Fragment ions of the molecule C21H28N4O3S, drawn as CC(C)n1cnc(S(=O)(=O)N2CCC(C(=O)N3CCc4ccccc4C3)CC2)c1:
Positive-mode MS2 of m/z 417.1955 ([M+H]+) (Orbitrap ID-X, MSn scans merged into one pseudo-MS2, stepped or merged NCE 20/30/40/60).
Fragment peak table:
70.0650 67 C4H8N+
82.0650 157 C5H8N+
134.0963 180 C9H12N+
141.0480 60
149.0014 232
160.0175 97 C4H6N3O2S+
191.0484 445 C6H11N2O3S+
202.0645 253 C7H12N3O2S+
256.1113 527 C11H18N3O2S+
284.1064 584 C12H18N3O3S+
307.1112 111 C15H19N2O3S+
417.1952 999 C21H29N4O3S+
